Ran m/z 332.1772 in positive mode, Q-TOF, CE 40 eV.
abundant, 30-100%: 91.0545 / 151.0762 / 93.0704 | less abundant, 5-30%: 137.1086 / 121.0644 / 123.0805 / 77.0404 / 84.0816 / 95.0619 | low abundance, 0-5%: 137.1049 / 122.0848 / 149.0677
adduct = [M+H]+
fragments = 121.0644 C8H9O+; 91.0545 C7H7+
diagnostic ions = 91.0545 = benzyl/tropylium
formula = C18H22FN3O2
rdbe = 9
smiles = COc1cccc(OC)c1CNC1CCN(c2ncccc2F)C1
name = N-[(2,6-dimethoxyphenyl)methyl]-1-(3-fluoropyridin-2-yl)pyrrolidin-3-amine
